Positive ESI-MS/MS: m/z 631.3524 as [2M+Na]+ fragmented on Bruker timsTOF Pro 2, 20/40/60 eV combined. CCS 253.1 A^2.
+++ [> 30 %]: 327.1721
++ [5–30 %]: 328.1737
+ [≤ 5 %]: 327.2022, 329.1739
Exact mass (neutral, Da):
304.1821
Chemical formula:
C14H28N2O3S
Q: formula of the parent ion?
C28H56N4NaO6S2+
